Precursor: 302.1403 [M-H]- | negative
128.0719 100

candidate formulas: C17H21NO4 (+1.7 ppm), C12H22ClN5O2 (+4.5 ppm), C11H23F2NO6 (-5.8 ppm), C18H22FNS (+6.2 ppm), C8H20F3N7S (+7.5 ppm); 23 CHNOPSFCl formulas within 10 ppm
formula: C17H21NO4
smiles: O=C(O)C1CCCCN1C(=O)Cc1ccc2c(c1)CCCO2
instrument: Bruker timsTOF Pro 2
collision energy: 40 eV
ccs: 177.2
